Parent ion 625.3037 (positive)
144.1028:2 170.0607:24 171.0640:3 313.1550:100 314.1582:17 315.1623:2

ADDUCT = [2M+H]+
FORMULA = C18H20N2O3
FRAGMENTS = 313.1550 C18H21N2O3+; 170.0607 C11H8NO+
SMILES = CC1CN(C(=O)c2c[nH]cc2-c2ccccc2)CC1(C)C(=O)O
INSTRUMENT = Bruker timsTOF Pro 2
COLLISION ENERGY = 40 eV
CCS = 246.6
